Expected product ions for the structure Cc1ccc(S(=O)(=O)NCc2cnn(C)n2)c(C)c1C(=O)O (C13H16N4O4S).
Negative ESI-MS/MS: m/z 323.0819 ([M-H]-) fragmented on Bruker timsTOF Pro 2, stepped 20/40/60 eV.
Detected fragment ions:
**S (30-100%)** 184.044 [C8H10NO2S-]
**M (5-30%)** 323.082 [C13H15N4O4S-],279.092 [C12H15N4O2S-],175.030 [C4H7N4O2S-]
**W (0-5%)** 168.024,120.081,78.973 [HNO2S-]
CCS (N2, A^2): 175.9
